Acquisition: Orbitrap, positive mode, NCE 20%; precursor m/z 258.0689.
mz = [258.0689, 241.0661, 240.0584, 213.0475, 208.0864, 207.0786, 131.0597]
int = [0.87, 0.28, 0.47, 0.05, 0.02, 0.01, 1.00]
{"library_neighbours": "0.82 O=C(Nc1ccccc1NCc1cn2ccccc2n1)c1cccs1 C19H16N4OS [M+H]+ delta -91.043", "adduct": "[M+H]+", "formula": "C13H11N3OS", "fragments": "241.0661 C13H11N3S+; 240.0584 C13H10N3S+; 131.0597 C8H7N2+", "groups": "benzene ring; thiophene; imidazole", "smiles": "ON=C(Cc1nc2ccccc2[nH]1)c1cccs1"}
